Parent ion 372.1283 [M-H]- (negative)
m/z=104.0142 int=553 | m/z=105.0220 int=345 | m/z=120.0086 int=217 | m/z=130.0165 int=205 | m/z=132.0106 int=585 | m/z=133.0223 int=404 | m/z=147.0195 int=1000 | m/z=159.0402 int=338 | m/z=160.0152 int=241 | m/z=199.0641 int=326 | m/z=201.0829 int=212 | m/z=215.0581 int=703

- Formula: C18H17F2N5O2
- Fragment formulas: 215.0581 C10H7N4O2-; 160.0152 C7H2N3O2-; 147.0195 C7H3N2O2-
- Annotation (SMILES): c12cc(C(=O)NC3CCN(c4c(F)cccc4F)C3)c(OC)cc1[nH]nn2
- Compound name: N-[1-(2,6-difluorophenyl)pyrrolidin-3-yl]-6-methoxy-1H-1,2,3-benzotriazole-5-carboxamide
- Which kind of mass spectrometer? Bruker timsTOF Pro 2
- Energy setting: 60 eV
- Collision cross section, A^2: 193.7
